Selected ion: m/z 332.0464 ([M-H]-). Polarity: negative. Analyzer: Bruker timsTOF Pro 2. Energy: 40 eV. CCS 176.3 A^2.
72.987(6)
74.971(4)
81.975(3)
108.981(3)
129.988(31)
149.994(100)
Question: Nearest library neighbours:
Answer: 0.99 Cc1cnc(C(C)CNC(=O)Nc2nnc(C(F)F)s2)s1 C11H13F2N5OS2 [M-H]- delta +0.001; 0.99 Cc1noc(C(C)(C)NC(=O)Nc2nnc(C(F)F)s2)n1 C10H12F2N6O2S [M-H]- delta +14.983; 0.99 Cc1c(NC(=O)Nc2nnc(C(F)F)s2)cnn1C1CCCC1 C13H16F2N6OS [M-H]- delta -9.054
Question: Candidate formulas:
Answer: C11H13F2N5OS2 (+2.2 ppm), C12H15NO8S (+5.5 ppm), C8H17FN3O6PS (-6.9 ppm); 85 CHNOPSFCl formulas within 10 ppm
Question: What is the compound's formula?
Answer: C11H13F2N5OS2
Question: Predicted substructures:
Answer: urea, thiazole
Question: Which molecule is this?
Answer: 1-[5-(difluoromethyl)-1,3,4-thiadiazol-2-yl]-3-[2-(5-methyl-1,3-thiazol-2-yl)propan-2-yl]urea
Question: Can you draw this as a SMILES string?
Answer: Cc1cnc(C(C)(C)NC(=O)Nc2nnc(C(F)F)s2)s1
